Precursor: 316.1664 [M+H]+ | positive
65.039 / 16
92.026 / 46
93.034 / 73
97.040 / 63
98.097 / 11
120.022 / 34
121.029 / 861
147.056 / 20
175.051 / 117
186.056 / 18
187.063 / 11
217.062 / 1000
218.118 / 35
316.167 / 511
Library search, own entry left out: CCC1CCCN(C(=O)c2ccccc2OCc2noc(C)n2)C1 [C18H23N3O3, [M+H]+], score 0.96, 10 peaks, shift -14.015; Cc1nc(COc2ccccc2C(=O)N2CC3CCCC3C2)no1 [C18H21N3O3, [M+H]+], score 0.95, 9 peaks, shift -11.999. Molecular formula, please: C17H21N3O3. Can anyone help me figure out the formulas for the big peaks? 217.062 C11H9N2O3+, 175.051 C9H7N2O2+, 121.029 C7H5O2+. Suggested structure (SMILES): Cc1nc(COc2ccccc2C(=O)N2CCC(C)CC2)no1. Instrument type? Bruker timsTOF Pro 2. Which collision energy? stepped 20/40/60 eV. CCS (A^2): 171.8.
